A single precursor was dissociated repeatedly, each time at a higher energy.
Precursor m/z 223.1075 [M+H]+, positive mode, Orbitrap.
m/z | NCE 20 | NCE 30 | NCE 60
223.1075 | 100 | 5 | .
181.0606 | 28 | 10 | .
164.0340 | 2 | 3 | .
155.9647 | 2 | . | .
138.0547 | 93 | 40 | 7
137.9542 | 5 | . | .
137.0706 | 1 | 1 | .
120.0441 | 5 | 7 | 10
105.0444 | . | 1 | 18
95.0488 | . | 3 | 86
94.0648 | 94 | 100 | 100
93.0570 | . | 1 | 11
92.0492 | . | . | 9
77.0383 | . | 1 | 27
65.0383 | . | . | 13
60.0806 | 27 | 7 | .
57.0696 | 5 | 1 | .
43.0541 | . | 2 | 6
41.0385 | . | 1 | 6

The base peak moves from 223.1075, C11H15N2O3+, at the lowest energy to 94.0648, C6H8N+, at the highest.
Determine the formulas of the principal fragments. 181.0606 C8H9N2O3+, 138.0547 C7H8NO2+, 120.0441 C7H6NO+, 105.0444 C6H5N2+, 95.0488 C6H7O+, 94.0648 C6H8N+, 93.0570 C6H7N+, 77.0383 C6H5+. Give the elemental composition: C11H14N2O3. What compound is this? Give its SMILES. CC(C)NC(=O)Nc1ccc(C(=O)O)cc1.
